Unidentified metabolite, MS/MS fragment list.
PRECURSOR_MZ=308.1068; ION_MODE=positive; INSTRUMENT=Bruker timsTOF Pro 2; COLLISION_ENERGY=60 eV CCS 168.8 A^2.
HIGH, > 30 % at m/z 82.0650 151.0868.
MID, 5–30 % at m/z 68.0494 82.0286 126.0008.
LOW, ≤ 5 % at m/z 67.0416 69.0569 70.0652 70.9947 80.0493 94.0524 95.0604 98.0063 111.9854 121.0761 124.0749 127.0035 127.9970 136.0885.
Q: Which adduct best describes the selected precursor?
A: [M+H]+
Q: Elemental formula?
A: C14H17N3O3S
Q: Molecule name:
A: ethyl 2-{1-[(1,2-oxazol-3-yl)methyl]pyrrolidin-2-yl}-1,3-thiazole-4-carboxylate
Q: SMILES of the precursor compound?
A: C1CCN(Cc2ccon2)C1c1nc(C(=O)OCC)cs1
